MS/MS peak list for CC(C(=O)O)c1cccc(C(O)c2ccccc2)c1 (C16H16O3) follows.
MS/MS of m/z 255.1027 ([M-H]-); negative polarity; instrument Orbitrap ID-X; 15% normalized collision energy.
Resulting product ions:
209.096, 999 C15H13O-
243.101, 454 C15H15O3-
211.112, 424 C15H15O-
199.075, 156
137.060, 40 C8H9O2-
181.065, 30 C13H9O-
255.101, 25 C16H15O3-
225.091, 25 C15H13O2-
197.060, 23
